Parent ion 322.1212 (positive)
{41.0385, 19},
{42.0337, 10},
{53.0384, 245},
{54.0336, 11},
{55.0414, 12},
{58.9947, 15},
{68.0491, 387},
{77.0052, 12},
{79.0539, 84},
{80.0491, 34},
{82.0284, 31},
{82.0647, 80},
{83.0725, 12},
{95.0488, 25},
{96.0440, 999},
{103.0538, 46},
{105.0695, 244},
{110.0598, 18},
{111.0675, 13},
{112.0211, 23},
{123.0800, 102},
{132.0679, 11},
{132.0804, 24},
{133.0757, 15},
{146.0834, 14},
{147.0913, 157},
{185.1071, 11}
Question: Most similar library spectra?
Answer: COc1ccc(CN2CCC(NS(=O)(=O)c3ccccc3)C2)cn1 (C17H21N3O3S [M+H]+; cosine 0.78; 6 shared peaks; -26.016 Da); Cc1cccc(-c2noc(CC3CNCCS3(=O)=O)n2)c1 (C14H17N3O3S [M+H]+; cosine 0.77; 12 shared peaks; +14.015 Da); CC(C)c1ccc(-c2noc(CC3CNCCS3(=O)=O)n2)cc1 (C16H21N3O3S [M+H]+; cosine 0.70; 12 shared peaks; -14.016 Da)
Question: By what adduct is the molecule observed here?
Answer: [M+H]+
Question: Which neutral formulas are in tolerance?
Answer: C15H19N3O3S (-2.5 ppm), C16H20NO4P (+2.9 ppm), C10H22F2NO6P (-4.2 ppm); 26 CHNOPSFCl formulas within 5 ppm
Question: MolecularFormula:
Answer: C15H19N3O3S
Question: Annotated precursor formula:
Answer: C15H20N3O3S+
Question: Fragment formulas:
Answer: 147.0913 C9H11N2+; 105.0695 C8H9+; 103.0538 C8H7+; 82.0647 C5H8N+; 68.0491 C4H6N+; 53.0384 C4H5+
Question: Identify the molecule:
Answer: 2-{[3-(3,5-dimethylphenyl)-1,2,4-oxadiazol-5-yl]methyl}-1lambda6-thiomorpholine-1,1-dione
Question: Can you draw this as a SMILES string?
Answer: Cc1cc(C)cc(-c2noc(CC3CNCCS3(=O)=O)n2)c1
Question: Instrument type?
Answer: Orbitrap ID-X
Question: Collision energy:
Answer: NCE 60%
